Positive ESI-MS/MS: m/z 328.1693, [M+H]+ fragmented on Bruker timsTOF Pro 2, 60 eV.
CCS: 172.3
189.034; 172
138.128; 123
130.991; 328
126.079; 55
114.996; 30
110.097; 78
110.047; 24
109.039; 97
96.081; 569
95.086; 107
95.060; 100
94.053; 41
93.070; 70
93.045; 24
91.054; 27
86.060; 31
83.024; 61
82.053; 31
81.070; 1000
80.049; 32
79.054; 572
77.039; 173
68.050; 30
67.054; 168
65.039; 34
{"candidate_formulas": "C15H25N3O3S (+1.1 ppm), C9H26N7O2PS (+4.3 ppm), C20H22FNO2 (-4.4 ppm); 35 CHNOPSFCl formulas within 10 ppm", "formula": "C15H25N3O3S", "groups": "methoxy; sulfonamide; piperidine; pyrazole", "smiles": "COCCn1cc(S(=O)(=O)N2CCCC3CCCCC32)cn1", "name": "(4aR,8aR)-1-{[1-(2-methoxyethyl)-1H-pyrazol-4-yl]sulfonyl}-decahydroquinoline"}
